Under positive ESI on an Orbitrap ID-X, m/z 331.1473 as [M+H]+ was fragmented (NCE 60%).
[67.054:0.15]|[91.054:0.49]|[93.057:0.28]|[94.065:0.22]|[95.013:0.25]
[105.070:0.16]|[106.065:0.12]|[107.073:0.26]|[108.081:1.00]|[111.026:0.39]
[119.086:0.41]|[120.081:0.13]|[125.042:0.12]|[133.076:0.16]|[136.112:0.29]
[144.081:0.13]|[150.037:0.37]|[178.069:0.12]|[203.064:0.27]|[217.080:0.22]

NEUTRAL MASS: 330.1402
FORMULA: C18H22N2O2S
FRAGMENTS: 203.064 C11H11N2S+, 150.037 C8H8NS+, 108.081 C7H10N+, 93.057 C6H7N+, 91.054 C7H7+
GROUPS: lactone; aniline nitrogen; benzene ring; thiazole
SMILES: CCCC1CC(C)(c2csc(Nc3ccc(C)cc3)n2)OC1=O
